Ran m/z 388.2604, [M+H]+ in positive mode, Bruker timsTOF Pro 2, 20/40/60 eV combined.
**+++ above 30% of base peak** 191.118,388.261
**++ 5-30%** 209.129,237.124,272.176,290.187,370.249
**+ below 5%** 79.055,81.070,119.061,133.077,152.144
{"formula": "C22H33N3O3", "smiles": "CC1CN(c2ccnc(C(=O)N3CC(C)(C)OC4(CCCC4)C3)c2)CC(C)O1"}
